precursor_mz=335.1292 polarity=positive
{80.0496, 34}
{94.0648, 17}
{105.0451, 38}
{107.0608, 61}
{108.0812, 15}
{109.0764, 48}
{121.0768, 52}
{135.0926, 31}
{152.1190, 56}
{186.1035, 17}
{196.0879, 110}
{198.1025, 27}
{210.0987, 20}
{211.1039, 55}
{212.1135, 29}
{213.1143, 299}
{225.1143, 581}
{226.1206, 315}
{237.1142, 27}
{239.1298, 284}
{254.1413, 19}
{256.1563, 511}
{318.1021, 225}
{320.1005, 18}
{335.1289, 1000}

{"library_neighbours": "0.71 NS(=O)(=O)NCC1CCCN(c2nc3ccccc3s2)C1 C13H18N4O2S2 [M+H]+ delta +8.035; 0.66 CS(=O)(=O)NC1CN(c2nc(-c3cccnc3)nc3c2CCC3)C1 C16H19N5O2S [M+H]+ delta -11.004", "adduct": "[M+H]+", "formula": "C14H18N6O2S", "fragments": "318.1021 C14H16N5O2S+; 256.1563 C14H18N5+; 239.1298 C14H15N4+; 225.1143 C13H13N4+; 213.1143 C12H13N4+", "smiles": "NS(=O)(=O)NCCNc1nc(-c2cccnc2)nc2c1CCC2", "name": "N-(2-{[2-(pyridin-3-yl)-5H,6H,7H-cyclopenta[d]pyrimidin-4-yl]amino}ethyl)aminosulfonamide", "instrument": "Bruker timsTOF Pro 2", "collision_energy": "stepped 20/40/60 eV", "ccs": "178.1"}
